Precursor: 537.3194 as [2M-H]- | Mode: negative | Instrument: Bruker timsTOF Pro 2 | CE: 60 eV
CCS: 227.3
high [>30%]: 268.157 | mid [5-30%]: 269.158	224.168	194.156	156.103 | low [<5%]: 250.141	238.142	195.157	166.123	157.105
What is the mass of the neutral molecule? 269.1627. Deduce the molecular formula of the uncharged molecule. C14H23NO4. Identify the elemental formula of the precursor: C28H45N2O8-. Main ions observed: 268.157 C14H22NO4-, 224.168 C13H22NO2-, 194.156 C12H20NO-, 156.103 C8H14NO2-. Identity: 3-[1-(oxane-3-carbonyl)piperidin-3-yl]propanoic acid. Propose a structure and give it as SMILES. O=C(O)CCC1CCCN(C(=O)C2CCCOC2)C1.
